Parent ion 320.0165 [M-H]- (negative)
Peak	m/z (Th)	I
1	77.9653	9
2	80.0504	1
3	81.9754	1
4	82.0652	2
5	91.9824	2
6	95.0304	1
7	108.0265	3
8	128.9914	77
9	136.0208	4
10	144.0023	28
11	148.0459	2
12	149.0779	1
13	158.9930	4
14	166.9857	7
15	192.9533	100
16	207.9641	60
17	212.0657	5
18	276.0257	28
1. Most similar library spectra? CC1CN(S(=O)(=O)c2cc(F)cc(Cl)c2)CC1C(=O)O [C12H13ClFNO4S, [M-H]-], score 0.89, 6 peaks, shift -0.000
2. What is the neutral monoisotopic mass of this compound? 321.0238
3. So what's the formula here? C12H13ClFNO4S
4. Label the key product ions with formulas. 276.0257 C11H12ClFNO2S-; 207.9641 C6H4ClFNO2S-; 192.9533 C6H3ClFO2S-; 128.9914 C6H3ClF-; 77.9653 NO2S-
5. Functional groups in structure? carboxylic acid, sulfonamide, benzene ring, pyrrolidine, aryl fluoride, aryl chloride
6. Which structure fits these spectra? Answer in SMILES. CC1(C(=O)O)CCN(S(=O)(=O)c2cc(F)ccc2Cl)C1
7. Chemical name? 1-(2-chloro-5-fluorobenzenesulfonyl)-3-methylpyrrolidine-3-carboxylic acid
8. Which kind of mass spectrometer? Bruker timsTOF Pro 2
9. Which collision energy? 40 eV
10. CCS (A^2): 163.6
